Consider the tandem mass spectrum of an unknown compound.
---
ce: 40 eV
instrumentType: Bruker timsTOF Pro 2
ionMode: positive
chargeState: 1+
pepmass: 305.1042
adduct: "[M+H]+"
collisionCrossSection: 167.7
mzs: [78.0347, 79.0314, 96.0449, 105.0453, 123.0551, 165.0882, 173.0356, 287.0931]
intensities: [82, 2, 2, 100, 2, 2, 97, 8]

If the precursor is [M+H]+, then M = 305.1042 - 1.0073 = 304.0969 Da.
For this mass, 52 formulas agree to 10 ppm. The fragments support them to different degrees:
C14H13FN4O3 -0.8 ppm, 100%
C17H12N4O2 +3.0 ppm, 99%
C11H14F2N4O4 -4.6 ppm, 100%
Fragment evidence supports C17H12N4O2 and C14H13FN4O3 equally; accepted formula C17H12N4O2 at +3.0 ppm with RDBE 14.
Observed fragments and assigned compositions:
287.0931 C17H11N4O+, loss of water (H2O)
173.0356 C9H5N2O2+, loss of C8H8N2
Suggested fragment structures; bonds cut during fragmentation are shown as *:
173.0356 *C(=O)c1cnc2ccccn2c1=O
Best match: O=C(Nc1cccc2[nH]ccc12)c1cnc2ccccn2c1=O [C17H12N4O2]
